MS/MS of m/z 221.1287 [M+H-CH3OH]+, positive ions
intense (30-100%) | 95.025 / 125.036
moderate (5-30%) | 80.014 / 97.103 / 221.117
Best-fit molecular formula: C13H20N2O3
What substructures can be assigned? amide, methoxy
Top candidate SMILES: COCc1nocc1C(=O)NC1CCC(C)CC1
Instrument: Bruker timsTOF Pro 2
CE: stepped 20/40/60 eV
CCS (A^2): 151.5
